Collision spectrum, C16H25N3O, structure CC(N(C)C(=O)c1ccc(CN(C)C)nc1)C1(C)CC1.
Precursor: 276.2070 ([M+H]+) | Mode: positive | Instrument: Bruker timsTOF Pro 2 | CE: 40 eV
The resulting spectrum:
(92.0496;754) <C6H6N+>
(94.0650;106) <C6H8N+>
(96.0809;79) <C6H10N+>
(97.0889;89) <C6H11N+>
(106.0654;133) <C7H8N+>
(108.0442;103) <C6H6NO+>
(112.1124;1000) <C7H14N+>
(119.0370;126) <C7H5NO+>
(120.0444;144) <C7H6NO+>
(121.0765;743) <C7H9N2+>
(133.0759;87) <C8H9N2+>
(137.0713;536) <C7H9N2O+>
(149.0715;403) <C8H9N2O+>
(151.0870;207) <C8H11N2O+>
(175.0985;93) <C11H13NO+>
(192.1135;179) <C10H14N3O+>
(194.1293;672) <C10H16N3O+>
(202.1101;154) <C12H14N2O+>
(276.2080;138) <C16H26N3O+>
